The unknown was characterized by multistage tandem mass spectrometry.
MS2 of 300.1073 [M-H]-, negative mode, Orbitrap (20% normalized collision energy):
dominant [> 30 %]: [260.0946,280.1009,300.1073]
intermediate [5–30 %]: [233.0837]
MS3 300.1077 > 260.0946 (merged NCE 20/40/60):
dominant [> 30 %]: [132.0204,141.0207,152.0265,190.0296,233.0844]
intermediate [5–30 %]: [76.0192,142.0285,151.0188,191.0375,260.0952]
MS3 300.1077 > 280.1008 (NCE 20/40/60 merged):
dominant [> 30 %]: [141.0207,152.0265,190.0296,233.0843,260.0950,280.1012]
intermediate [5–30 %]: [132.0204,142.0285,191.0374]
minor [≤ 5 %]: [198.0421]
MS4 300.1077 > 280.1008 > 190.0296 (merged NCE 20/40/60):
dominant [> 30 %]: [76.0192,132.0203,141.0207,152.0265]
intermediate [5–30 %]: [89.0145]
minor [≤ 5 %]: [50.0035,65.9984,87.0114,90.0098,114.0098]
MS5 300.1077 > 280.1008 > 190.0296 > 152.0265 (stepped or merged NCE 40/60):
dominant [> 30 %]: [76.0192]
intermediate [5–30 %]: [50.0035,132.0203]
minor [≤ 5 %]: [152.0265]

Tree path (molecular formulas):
C12H13F3N5O- -(F2H2)-> C12H11FN5O-
C12H13F3N5O- -(FH)-> C12H12F2N5O-
Question: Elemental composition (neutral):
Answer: C12H14F3N5O
Question: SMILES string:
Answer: Cc1[nH]nc(C(F)(F)F)c1C(=O)Nc1cnn(C(C)C)c1
